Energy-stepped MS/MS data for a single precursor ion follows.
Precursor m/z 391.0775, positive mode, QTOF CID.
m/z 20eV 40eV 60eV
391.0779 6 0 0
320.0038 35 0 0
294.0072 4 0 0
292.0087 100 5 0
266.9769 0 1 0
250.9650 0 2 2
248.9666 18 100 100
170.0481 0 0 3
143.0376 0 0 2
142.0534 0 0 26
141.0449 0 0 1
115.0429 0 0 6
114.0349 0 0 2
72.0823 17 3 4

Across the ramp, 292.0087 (C12H11BrN3O+) is the base peak at the low end and 248.9666 (C10H6BrN2O+) at the high end.
- How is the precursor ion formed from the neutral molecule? [M+H]+
- Formula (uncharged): C17H19BrN4O2
- Structure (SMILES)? CC(NC(=O)c1ccn(-c2cccc(Br)c2)n1)C(=O)N1CCCC1
